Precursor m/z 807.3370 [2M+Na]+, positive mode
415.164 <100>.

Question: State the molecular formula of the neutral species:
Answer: C23H24N2O4
Question: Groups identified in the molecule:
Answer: amide; benzene ring
Question: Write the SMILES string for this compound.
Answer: O=C(C1CCC(C(=O)N2CCOc3ccccc32)C1)N1CCOc2ccccc21
Question: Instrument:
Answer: Bruker timsTOF Pro 2
Question: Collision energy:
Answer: 60 eV
Question: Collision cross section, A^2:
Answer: 279.4
